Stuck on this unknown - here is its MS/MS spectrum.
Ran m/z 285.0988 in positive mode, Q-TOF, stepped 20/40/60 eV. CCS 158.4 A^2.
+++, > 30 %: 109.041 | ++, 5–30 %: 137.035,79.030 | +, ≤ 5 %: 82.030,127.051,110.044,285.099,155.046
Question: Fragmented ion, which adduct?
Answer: [M+H]+
Question: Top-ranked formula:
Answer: C14H12N4O3
Question: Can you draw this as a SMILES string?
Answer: COc1cncc(-c2nc(-c3ccccc3OC)no2)n1
